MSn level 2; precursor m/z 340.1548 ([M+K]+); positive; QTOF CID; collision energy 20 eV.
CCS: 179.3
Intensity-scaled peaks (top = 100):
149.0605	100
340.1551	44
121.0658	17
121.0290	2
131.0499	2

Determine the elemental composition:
C16H23N5O
Structure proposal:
C1CCCN(Cc2cn(Cc3cccnc3)nn2)CC1CO
What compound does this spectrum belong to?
[1-({1-[(pyridin-3-yl)methyl]-1H-1,2,3-triazol-4-yl}methyl)azepan-3-yl]methanol
